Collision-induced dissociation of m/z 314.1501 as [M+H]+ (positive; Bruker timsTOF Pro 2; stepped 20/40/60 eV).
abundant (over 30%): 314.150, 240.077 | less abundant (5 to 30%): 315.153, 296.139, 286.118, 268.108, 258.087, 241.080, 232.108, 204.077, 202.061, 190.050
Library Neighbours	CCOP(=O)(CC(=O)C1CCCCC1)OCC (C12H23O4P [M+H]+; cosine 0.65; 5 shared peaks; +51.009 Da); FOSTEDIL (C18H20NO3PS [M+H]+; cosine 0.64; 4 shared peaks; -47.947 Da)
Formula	C17H19N3O3
Precursor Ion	C17H20N3O3+
Fragments	296.139 C17H18N3O2+, 286.118 C15H16N3O3+, 268.108 C15H14N3O2+, 258.087 C13H12N3O3+, 240.077 C13H10N3O2+, 232.108 C12H14N3O2+, 204.077 C10H10N3O2+, 190.050 C10H8NO3+
Neutral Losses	H2O (water) to 296.139; C2H4 (ethylene) to 286.118; C2H6O (ethanol) to 268.108
Name	ethyl 3-cyclobutaneamido-4-(1H-imidazol-1-yl)benzoate
Smiles	c1(NC(=O)C2CCC2)cc(C(=O)OCC)ccc1-n1ccnc1
